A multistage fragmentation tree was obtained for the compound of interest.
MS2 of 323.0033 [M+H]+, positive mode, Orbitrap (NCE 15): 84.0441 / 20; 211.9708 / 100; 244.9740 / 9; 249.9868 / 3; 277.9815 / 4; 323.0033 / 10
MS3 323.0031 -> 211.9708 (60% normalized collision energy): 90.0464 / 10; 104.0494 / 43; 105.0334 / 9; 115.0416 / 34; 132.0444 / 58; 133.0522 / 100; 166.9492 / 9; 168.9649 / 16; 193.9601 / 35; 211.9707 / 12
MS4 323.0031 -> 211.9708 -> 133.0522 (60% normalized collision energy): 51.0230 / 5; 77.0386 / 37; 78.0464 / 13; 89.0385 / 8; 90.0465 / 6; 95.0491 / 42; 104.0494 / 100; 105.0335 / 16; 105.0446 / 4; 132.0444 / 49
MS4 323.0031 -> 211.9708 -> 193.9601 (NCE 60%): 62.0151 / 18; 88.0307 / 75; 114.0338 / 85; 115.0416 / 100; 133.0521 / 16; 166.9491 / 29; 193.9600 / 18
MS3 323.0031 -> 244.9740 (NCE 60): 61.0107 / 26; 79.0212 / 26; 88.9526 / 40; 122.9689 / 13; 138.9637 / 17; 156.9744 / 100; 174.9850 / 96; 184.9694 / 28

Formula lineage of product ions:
C13H12BrN2O3+ -(C5H5NO2)-> C8H7BrNO+ -(Br)-> C8H7NO+
C13H12BrN2O3+ -(C5H5NO2)-> C8H7BrNO+ -(H2O)-> C8H5BrN+
Formula: C13H11BrN2O3
Give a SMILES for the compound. O=C1CCC(N2Cc3c(Br)cccc3C2=O)C(=O)N1
